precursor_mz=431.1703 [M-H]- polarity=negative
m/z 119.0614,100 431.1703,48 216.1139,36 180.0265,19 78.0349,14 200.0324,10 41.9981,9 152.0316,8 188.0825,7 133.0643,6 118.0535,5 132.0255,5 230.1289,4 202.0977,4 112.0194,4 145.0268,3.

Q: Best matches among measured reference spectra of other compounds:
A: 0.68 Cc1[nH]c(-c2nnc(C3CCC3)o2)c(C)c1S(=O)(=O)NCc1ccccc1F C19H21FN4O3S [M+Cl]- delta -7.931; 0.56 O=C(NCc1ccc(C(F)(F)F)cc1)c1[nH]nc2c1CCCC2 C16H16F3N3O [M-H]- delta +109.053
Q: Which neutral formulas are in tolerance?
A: C22H23F3N4O2 (+0.6 ppm), C15H23F3N10S (-1.0 ppm), C18H28F4O7 (+1.1 ppm), C13H30Cl2N8O4 (+2.0 ppm), C15H30ClFN4O7 (-2.6 ppm); 87 CHNOPSFCl formulas within 5 ppm
Q: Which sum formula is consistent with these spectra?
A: C22H23F3N4O2
Q: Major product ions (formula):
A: 216.1139 C12H14N3O-; 200.0324 C9H5F3NO-; 180.0265 C9H4F2NO-; 119.0614 C7H7N2-; 41.9981 CNO-
Q: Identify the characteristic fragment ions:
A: 41.9981 = cyanate
Q: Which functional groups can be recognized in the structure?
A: amide, benzene ring, trifluoromethyl
Q: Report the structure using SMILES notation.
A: Cc1cc(-c2nnc(C3CCC3)o2)c(C)n1CC(=O)NCc1ccccc1C(F)(F)F
Q: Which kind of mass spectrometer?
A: Orbitrap ID-X, MSn scans merged into one pseudo-MS2
Q: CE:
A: merged NCE 20/40/45/60
